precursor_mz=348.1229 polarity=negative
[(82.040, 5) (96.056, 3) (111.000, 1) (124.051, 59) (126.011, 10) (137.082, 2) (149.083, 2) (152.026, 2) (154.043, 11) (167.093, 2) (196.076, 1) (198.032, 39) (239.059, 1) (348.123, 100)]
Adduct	[M-H]-
Candidate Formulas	C16H20ClN5O2 (-1.1 ppm), C8H22Cl2FN9O (-1.9 ppm), C11H20ClF4N5O (+2.7 ppm); 70 CHNOPSFCl formulas within 10 ppm
Formula	C16H20ClN5O2
Fragments	198.032 C9H9ClNO2-; 154.043 C8H9ClN-; 126.011 C6H5ClN-; 124.051 C5H6N3O-; 82.040 C3H4N3-
Groups	amide; aniline nitrogen; benzene ring; morpholine; aryl chloride
Smiles	CCNc1ccc(Cl)cc1C(=O)N1CCOC(c2nc(C)n[nH]2)C1
Instrument	Bruker timsTOF Pro 2
Collision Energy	20/40/60 eV combined
Ccs	191.4
